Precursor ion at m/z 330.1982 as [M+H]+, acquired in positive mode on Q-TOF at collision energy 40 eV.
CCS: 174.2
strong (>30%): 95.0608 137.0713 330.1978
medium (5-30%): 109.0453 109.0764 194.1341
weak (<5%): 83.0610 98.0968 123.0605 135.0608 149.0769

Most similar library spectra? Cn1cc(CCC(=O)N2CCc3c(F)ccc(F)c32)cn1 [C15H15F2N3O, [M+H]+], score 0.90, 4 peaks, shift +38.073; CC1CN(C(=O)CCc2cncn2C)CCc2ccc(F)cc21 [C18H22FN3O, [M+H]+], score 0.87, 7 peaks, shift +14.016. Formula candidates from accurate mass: C21H28ClN (-0.3 ppm), C19H24FN3O (+1.8 ppm), C9H22F3N9O (+3.0 ppm), C13H26F3N3O3 (-5.2 ppm), C12H29FN3O4P (+9.0 ppm); 24 CHNOPSFCl formulas within 10 ppm. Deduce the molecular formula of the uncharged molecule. C19H24FN3O. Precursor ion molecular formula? C19H25FN3O+. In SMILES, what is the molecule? Cn1cncc1CCC(=O)N1CCCC(c2ccc(F)cc2)CC1.
